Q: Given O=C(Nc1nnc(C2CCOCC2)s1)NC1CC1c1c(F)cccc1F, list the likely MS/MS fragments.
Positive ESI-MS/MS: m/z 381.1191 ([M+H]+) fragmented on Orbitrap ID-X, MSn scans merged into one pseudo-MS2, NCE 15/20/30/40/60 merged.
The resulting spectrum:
Large: 75.0010; 127.0353; 170.0776; 186.0695; 381.1186
Medium: 43.0291; 168.0589; 212.0489
